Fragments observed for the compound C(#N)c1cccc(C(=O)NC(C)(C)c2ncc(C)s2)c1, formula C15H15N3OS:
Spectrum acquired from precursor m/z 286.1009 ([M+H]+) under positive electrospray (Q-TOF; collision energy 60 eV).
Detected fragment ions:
73.011:41 85.011:5 100.022:37[C4H6NS+] 102.035:8[C7H4N+] 112.022:16 124.022:6[C6H6NS+] 130.029:2[C8H4NO+] 140.054:100[C7H10NS+]
